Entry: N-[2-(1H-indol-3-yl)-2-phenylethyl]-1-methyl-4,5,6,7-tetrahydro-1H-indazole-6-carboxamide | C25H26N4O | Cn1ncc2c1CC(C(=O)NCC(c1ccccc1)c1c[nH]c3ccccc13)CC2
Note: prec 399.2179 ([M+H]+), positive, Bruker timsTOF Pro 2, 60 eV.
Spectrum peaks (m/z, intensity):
strong (>30%): 135.0925 [C8H11N2+]
medium (5-30%): 77.0399 [C6H5+] 94.0663 [C6H8N+] 103.0553 [C8H7+] 108.0818 [C7H10N+] 115.0550 [C9H7+] 120.0687 [C7H8N2+] 120.0817 [C8H10N+] 133.0770 [C8H9N2+] 142.0659 [C10H8N+] 163.0876 [C9H11N2O+] 204.0833 [C15H10N+] 205.0891 [C15H11N+] 218.0974 [C16H12N+] 220.1128 [C16H14N+]
weak (<5%): 91.0553 [C7H7+] 93.0584 [C6H7N+] 118.0664 [C8H8N+] 219.1044 [C16H13N+]
CCS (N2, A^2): 197.6
